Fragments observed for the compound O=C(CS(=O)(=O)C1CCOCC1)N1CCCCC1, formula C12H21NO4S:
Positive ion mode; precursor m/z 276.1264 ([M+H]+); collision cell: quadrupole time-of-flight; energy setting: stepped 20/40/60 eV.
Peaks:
128.1081:100 276.1268:73 110.0973:16 174.0591:16 112.0766:15 192.0696:15 127.1003:9 85.0657:5 84.0816:5 86.0975:3 132.0488:2 140.1076:2
CCS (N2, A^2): 160.3
